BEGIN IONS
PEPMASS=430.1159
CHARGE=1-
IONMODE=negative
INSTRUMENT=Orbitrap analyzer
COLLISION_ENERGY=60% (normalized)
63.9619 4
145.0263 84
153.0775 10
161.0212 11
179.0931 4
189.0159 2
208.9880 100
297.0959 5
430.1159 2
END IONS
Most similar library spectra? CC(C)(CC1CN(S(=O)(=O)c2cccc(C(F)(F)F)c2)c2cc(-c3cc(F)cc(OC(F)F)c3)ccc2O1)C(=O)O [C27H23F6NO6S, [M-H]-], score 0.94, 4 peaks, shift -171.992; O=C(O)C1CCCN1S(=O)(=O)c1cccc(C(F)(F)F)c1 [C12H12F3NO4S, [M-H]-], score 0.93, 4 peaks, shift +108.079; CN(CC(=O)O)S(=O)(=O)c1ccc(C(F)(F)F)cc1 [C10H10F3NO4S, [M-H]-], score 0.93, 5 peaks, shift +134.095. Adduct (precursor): [M-H]-. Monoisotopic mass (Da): 431.1239. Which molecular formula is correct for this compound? C17H20F3N5O3S. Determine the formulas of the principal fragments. 179.0931 C8H11N4O-, 63.9619 O2S-. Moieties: sulfonamide, benzene ring, morpholine, pyrimidine, trifluoromethyl. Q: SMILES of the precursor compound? CN(C)c1nc(N2CCOCC2)ncc1NS(=O)(=O)c1cccc(C(F)(F)F)c1.
